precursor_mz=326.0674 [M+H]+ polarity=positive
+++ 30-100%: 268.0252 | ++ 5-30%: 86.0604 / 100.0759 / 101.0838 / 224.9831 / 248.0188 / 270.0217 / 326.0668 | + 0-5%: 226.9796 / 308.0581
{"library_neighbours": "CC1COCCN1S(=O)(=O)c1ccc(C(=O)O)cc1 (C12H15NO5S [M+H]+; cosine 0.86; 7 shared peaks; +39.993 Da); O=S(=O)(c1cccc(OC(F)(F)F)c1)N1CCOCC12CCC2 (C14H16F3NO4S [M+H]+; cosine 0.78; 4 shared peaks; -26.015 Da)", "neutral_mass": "325.0596", "formula": "C12H14F3NO4S", "smiles": "c1cccc(OC(F)(F)F)c1S(=O)(=O)N1CCOCC1C", "name": "3-methyl-4-[2-(trifluoromethoxy)benzenesulfonyl]morpholine", "instrument": "Bruker timsTOF Pro 2", "collision_energy": "20 eV", "ccs": "154.6"}
